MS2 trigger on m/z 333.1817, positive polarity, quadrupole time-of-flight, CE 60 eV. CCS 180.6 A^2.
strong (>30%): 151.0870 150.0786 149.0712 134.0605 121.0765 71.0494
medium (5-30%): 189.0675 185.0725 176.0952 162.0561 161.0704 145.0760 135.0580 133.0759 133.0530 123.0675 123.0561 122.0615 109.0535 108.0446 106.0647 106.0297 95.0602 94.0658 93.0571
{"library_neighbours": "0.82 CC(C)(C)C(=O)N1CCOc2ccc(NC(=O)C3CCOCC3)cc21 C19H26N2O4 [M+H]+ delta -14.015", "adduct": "[M+H]+", "neutral_mass": "332.1736", "formula": "C18H24N2O4", "smiles": "CC(C)(C)C(=O)N1CCOc2ccc(NC(=O)C3CCCO3)cc21"}
